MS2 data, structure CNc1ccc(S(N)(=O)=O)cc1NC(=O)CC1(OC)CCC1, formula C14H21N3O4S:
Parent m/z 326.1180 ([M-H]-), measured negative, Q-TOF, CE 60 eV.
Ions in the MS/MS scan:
ProductMz	RelativeIntensity	ion
185.0260	0.16
184.0318	0.18	C7H8N2O2S-
169.0079	0.17	C6H5N2O2S-
121.0409	0.37
120.0694	1.00	C7H8N2-
105.0457	0.21
79.9811	0.20	H2NO2S-
78.9735	0.69	HNO2S-
Ion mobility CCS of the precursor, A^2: 180.5
